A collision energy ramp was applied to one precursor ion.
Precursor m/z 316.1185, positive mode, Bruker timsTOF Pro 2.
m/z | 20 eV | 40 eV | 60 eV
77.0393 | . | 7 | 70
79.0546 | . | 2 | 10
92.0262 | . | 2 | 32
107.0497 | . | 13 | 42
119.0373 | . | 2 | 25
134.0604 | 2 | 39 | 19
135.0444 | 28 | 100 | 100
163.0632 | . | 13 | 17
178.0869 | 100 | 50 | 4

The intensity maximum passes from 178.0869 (C10H12NO2+) at low energy to 135.0444 (C8H7O2+) at high energy.
{"adduct": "[M+H]+", "formula": "C17H17NO5", "smiles": "COc1ccccc1C(=O)NCCOc1ccc2c(c1)OCO2"}
